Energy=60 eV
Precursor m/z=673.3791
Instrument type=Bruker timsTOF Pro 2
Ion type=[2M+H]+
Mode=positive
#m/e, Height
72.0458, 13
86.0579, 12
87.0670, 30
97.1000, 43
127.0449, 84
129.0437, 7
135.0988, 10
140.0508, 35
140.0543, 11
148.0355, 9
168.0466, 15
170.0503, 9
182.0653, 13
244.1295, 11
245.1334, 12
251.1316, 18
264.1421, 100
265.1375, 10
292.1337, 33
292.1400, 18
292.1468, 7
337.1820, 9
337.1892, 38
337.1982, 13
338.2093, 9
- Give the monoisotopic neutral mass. 336.1849
- Assigned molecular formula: C18H25FN2O3
- Elemental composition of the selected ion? C36H51F2N4O6+
- In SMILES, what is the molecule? CC1CCCC(C(=O)Nc2ccc(OCC(=O)N(C)C)cc2F)C1
